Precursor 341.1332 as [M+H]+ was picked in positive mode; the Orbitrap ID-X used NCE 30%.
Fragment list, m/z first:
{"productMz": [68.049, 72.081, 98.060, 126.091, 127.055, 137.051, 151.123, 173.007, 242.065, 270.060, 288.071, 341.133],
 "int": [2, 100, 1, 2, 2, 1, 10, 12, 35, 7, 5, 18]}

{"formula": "C16H21FN2O3S", "smiles": "Cc1cc(F)cc(S(=O)(=O)N2CCC(C(=O)N3CCCC3)C2)c1"}
